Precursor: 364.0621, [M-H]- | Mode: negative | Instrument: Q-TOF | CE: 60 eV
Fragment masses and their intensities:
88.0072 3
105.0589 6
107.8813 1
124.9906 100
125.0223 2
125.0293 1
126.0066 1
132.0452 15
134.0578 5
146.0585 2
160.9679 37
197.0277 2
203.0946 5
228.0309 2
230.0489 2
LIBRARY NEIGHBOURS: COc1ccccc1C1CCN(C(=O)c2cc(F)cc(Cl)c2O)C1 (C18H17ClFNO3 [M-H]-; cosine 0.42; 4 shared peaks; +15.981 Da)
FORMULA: C17H17Cl2N3O2
FRAGMENTS: 160.9679 C5H3Cl2N2-; 132.0452 C8H6NO-; 124.9906 C5H2ClN2-
GROUPS: amide, benzene ring, pyridine, aryl chloride
SMILES: O=C(Nc1cccc(CNc2ncc(Cl)cc2Cl)c1)C1CCCO1
NAME: N-(3-{[(3,5-dichloropyridin-2-yl)amino]methyl}phenyl)oxolane-2-carboxamide
